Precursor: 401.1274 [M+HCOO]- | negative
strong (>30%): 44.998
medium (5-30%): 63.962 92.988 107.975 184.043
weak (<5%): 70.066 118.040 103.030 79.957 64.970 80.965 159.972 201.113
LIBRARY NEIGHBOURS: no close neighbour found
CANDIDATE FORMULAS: C19H21N2O3P (+0.6 ppm), C18H20N4O2S (-4.2 ppm), C12H19F3N4O5 (-4.4 ppm), C18H26ClO3P (-4.5 ppm), C12H18FN8O2P (+4.9 ppm); 40 CHNOPSFCl formulas within 5 ppm
FORMULA: C18H20N4O2S
FRAGMENTS: 184.043 C8H10NO2S-; 92.988 CH3NO2S-; 70.066 C4H8N-; 63.962 O2S-
SMILES: CN(C1CCN(c2ccc(C#N)nc2)C1)S(=O)(=O)Cc1ccccc1
INSTRUMENT: Orbitrap ID-X
COLLISION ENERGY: 60% (normalized)
